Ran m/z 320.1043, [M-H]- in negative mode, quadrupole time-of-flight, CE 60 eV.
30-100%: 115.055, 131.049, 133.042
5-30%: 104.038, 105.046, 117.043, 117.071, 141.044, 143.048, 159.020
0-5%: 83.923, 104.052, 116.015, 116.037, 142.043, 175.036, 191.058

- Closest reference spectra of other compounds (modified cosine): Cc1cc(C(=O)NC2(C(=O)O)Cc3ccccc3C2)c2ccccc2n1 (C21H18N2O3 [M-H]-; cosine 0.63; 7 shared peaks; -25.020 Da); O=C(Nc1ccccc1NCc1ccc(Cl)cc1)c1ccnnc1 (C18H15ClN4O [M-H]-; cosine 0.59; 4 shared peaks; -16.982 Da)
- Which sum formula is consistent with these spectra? C18H15N3O3
- Main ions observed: 133.042 C7H5N2O-, 131.049 C9H7O-, 115.055 C9H7-
- Functional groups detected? amide, benzene ring
- 2D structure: O=C(Nc1ccc(-c2noc(=O)[nH]2)cc1)C1CC1c1ccccc1
